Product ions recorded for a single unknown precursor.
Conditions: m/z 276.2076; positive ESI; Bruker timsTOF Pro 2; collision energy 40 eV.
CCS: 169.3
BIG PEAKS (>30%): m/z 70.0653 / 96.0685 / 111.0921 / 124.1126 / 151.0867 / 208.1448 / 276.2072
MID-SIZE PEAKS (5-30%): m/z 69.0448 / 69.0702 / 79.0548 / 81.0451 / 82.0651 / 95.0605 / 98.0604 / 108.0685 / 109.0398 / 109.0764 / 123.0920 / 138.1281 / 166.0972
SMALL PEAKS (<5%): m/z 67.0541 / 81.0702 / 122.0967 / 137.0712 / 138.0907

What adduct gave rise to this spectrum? [M+H]+
State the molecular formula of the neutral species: C16H25N3O
Identify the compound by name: N-cyclopentyl-N-cyclopropyl-2-[2-(propan-2-yl)-1H-imidazol-1-yl]acetamide
What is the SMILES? CC(C)c1nccn1CC(=O)N(C1CCCC1)C1CC1
